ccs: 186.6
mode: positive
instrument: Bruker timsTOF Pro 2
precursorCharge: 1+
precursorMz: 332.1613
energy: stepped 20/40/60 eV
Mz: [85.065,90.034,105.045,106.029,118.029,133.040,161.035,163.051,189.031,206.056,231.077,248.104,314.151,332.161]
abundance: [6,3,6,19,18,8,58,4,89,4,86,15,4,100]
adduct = [M+H]+
formula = C17H21N3O4
precursor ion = C17H22N3O4+
fragments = 231.077 C12H11N2O3+, 189.031 C9H5N2O3+, 161.035 C8H5N2O2+
groups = amide; benzene ring; pyrimidine
smiles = CC(C)n1c(=O)[nH]c2cc(C(=O)NCC3CCCO3)ccc2c1=O
